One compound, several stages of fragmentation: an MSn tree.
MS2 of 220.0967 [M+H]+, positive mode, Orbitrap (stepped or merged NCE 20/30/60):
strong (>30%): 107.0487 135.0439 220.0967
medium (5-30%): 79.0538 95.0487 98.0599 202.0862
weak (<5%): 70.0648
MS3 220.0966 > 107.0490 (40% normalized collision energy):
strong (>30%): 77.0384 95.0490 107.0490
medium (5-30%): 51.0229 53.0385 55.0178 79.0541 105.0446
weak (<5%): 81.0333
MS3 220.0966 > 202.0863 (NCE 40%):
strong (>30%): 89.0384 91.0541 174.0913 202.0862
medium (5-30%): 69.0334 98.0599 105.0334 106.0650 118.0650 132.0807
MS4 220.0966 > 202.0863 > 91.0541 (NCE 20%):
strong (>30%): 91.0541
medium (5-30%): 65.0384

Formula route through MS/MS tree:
C12H14NO3+ -(C5H7NO2)-> C7H7O+
C12H14NO3+ -(H2O)-> C12H12NO2+ -(C5H5NO2)-> C7H7+
Q: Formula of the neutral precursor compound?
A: C12H13NO3
Q: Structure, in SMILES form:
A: O=C(O)c1ccc(CN2CCCC2=O)cc1
